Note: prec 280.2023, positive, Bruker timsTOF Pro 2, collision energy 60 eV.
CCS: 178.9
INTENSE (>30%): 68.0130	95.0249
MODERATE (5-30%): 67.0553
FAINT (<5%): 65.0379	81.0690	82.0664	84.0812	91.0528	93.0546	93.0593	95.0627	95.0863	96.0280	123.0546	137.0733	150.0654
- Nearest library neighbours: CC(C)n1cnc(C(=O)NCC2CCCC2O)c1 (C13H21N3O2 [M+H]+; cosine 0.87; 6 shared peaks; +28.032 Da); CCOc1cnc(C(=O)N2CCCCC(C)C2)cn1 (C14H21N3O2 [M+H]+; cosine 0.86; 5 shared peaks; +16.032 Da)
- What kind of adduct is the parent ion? [M+H]+
- Candidate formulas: C8H25N9S (-1.2 ppm), C15H25N3O2 (+1.2 ppm), C13H30NO3P (-4.7 ppm); 8 CHNOPSFCl formulas within 10 ppm
- Chemical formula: C15H25N3O2
- Assigned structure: CCCn1cc(C(=O)NCC2(O)CCCC2(C)C)cn1
